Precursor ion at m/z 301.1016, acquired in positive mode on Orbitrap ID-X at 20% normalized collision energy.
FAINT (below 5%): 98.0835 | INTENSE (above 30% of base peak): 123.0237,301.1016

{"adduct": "[M+H]+", "neutral_mass": "300.0944", "candidate_formulas": "C13H17FN2O3S (-0.2 ppm), C24H12 (+1.4 ppm), C15H21ClO2S (-2.5 ppm), C15H18ClFO3 (+4.9 ppm); 24 CHNOPSFCl formulas within 5 ppm", "formula": "C13H17FN2O3S", "smiles": "CS(=O)(=O)N1CCCN(C(=O)c2ccc(F)cc2)CC1"}
